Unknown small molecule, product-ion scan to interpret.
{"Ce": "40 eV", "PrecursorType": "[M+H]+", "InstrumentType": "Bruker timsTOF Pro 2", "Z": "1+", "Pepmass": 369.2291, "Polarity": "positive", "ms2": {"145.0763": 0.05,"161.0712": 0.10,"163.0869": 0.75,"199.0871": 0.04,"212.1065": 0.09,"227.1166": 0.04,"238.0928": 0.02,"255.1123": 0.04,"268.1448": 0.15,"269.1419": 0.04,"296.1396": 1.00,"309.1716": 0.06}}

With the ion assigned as [M+H]+, the free molecule has mass 369.2291 - 1.0073 = 368.2218.
Candidates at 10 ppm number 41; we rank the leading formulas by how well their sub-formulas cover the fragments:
C21H28N4O2 +1.6 ppm, 97%
C16H29ClN8 +3.9 ppm, 92%
C11H26F2N10O2 +2.7 ppm, 58%
In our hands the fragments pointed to C21H28N4O2: +1.6 ppm, RDBE 10.
Fragment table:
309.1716 C18H21N4O+, loss of C3H8O
296.1396 C17H18N3O2+, loss of C4H11N
268.1448 C16H18N3O+, loss of C5H11NO
199.0871 C12H11N2O+, loss of C9H18N2O
163.0869 C9H11N2O+, loss of C12H18N2O
161.0712 C9H9N2O+, loss of C12H20N2O
145.0763 C9H9N2+, loss of C12H20N2O2
Structure: Cc1ncc(C(=O)Nc2ccc(C)c(C(=O)N(C)C(C)C)c2)c(C(C)C)n1 (C21H28N4O2).
